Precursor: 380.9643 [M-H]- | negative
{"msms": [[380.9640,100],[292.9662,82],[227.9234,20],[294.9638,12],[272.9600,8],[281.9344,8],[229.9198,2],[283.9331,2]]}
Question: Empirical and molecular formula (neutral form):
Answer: C11H10BrF3N4OS
Question: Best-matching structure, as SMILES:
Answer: CC(Sc1nc2cc(Br)cnc2[nH]1)C(=O)NCC(F)(F)F
Question: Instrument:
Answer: Bruker timsTOF Pro 2
Question: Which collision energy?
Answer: 20 eV
Question: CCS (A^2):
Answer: 170.3
